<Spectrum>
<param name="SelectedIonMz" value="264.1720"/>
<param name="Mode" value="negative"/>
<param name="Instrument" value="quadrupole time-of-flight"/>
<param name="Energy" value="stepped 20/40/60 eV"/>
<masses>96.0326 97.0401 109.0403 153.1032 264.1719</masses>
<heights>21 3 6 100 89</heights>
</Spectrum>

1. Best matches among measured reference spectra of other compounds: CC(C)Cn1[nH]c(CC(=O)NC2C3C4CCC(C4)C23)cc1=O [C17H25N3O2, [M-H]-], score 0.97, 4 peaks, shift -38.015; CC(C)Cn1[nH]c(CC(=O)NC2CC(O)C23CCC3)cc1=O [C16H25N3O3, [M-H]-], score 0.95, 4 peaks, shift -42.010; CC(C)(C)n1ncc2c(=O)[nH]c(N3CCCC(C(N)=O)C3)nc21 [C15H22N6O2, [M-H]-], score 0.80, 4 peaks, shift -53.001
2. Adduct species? [M-H]-
3. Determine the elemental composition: C14H23N3O2
4. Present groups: amide; pyrazole
5. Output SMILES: CC(C)Cn1[nH]c(CC(=O)NC2CCCC2)cc1=O
